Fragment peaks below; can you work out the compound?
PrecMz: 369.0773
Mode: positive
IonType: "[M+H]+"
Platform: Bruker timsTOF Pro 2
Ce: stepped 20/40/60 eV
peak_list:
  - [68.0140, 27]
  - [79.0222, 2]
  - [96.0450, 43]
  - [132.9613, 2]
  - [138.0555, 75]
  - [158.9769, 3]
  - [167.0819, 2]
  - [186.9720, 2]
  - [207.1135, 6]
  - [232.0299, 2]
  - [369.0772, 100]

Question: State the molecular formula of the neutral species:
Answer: C17H18Cl2N2O3
Question: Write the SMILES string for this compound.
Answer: CCc1noc(C)c1C(=O)N1CCC(Oc2ccc(Cl)c(Cl)c2)C1
